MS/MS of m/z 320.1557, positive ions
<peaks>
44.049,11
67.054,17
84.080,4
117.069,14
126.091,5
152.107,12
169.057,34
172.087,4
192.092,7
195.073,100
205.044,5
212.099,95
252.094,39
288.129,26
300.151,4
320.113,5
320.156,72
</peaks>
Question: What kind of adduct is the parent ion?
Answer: [M+H]+
Question: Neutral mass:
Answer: 319.1496
Question: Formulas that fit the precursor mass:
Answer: C12H22FN5O2S (+1.9 ppm), C7H17F4N9O (-2.5 ppm), C17H19F2N3O (-3.7 ppm); 15 CHNOPSFCl formulas within 5 ppm
Question: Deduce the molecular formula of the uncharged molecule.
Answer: C17H19F2N3O
Question: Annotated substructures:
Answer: amide, benzene ring, imidazole
Question: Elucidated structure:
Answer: CC(NC(=O)CC1C=CCC1)c1nc2ccccc2n1C(F)F
Question: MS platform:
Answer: Orbitrap ID-X
Question: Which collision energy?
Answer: NCE 20
